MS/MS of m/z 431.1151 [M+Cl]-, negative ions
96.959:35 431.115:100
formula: C20H21ClN6O
instrument: Orbitrap ID-X
collision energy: NCE 15/20/60 merged
